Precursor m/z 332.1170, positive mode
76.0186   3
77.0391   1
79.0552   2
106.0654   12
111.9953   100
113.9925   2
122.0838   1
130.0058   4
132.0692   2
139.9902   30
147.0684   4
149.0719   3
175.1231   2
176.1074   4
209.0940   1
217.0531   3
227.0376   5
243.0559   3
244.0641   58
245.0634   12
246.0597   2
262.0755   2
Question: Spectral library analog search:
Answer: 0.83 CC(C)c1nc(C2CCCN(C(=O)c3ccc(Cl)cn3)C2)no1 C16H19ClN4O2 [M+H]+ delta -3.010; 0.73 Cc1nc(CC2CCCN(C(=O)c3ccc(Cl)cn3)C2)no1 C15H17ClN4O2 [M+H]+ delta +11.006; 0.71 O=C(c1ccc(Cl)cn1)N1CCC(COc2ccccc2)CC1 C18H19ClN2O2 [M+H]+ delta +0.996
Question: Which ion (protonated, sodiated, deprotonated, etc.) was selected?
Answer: [M+H]+
Question: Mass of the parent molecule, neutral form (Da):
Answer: 331.1088
Question: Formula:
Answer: C17H18ClN3O2
Question: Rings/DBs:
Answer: 10
Question: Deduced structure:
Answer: n1cc(Cl)ccc1C(=O)Nc1cccc(NC(=O)CCC)c1C
Question: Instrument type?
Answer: Bruker timsTOF Pro 2
Question: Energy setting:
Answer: 40 eV
Question: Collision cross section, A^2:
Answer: 174.5
